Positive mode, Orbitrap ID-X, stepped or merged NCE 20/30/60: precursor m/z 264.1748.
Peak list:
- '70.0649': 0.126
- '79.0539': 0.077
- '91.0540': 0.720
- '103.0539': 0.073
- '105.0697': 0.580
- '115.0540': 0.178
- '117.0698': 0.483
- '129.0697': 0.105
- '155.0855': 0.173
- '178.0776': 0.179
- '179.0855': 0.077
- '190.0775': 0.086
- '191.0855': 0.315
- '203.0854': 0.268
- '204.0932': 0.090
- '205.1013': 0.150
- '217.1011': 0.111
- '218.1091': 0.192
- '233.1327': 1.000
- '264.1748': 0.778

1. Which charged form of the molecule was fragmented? [M+H]+
2. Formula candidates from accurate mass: C19H21N (+0.5 ppm), C9H19F2N7 (+2.0 ppm), C11H25N3O2S (+2.9 ppm), C16H22FNO (-3.9 ppm)
3. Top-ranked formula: C19H21N
4. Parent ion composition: C19H22N+
5. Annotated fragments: 233.1327 C18H17+, 191.0855 C15H11+, 117.0698 C9H9+, 105.0697 C8H9+, 91.0540 C7H7+
6. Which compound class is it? Benzenoids / Dibenzocycloheptenes
7. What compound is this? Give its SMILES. c1cccc2c1CCc1ccccc1C2=CCCNC
8. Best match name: nortriptyline
